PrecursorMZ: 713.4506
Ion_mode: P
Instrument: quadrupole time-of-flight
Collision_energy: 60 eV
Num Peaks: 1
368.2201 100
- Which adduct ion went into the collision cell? [2M+Na]+
- Assigned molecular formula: C21H31NO3
